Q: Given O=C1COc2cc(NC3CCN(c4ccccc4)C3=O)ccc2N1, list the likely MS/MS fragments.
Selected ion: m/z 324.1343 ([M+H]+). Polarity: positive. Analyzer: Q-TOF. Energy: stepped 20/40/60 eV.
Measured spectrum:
80.051  5
94.055  6
106.066  53
108.069  5
135.056  31
136.064  29
160.076  6
164.059  100
191.082  45
203.046  5
231.077  17
324.135  22
